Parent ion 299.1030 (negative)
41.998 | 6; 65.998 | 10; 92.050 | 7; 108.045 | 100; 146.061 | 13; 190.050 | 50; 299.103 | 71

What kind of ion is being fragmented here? [M-H]-
Uncharged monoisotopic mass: 300.1110
Formulas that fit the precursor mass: C13H20ClF3O2 (-0.4 ppm), C10H17N6O3P (+1.0 ppm), C16H16N2O4 (-2.4 ppm), C9H13FN8O3 (+2.7 ppm), C9H16N8O2S (-4.7 ppm); 20 CHNOPSFCl formulas within 5 ppm
Which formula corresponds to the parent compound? C16H16N2O4
Formula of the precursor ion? C16H15N2O4-
Note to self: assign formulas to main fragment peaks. 190.050 C10H8NO3-, 146.061 C9H8NO-, 108.045 C6H6NO-, 92.050 C6H6N-, 65.998 C3NO-, 41.998 CNO-
Substructure-indicative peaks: 41.998 = cyanate
Which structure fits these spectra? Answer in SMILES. c1(C2CC2)cc(C(=O)Nc2ccc(CCC(=O)O)cc2)no1
Which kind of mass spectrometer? Orbitrap ID-X
Energy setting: merged NCE 20/30/60
